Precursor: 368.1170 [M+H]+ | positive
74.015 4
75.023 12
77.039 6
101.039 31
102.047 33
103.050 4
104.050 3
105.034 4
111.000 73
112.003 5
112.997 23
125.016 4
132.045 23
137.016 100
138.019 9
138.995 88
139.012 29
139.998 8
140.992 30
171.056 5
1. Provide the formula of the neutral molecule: C20H18ClN3O2
2. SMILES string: C=CCNC(=O)c1ccccc1NCc1ncc(-c2ccccc2Cl)o1
3. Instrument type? Bruker timsTOF Pro 2
4. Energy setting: 60 eV
5. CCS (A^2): 190.4
